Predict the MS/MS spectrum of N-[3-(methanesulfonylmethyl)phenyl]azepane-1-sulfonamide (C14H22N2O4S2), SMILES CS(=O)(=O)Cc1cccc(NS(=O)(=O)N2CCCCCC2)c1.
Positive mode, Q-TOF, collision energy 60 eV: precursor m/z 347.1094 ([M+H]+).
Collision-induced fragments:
high:
106.065 [C7H8N+], 98.097 [C6H12N+], 79.055 [C6H7+], 78.047 [C6H6+], 77.039 [C6H5+]
mid:
133.076, 104.049 [C7H6N+], 70.066 [C4H8N+]
CCS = 168.5
